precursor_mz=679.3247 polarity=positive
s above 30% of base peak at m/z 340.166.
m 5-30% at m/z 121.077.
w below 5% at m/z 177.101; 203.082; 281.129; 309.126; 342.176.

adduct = [2M+H]+
formula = C19H21N3O3
smiles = CCOc1cccc(NC(=O)C2CC(=O)N(C)C2c2cccnc2)c1
instrument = Bruker timsTOF Pro 2
collision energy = 40 eV
ccs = 249.2
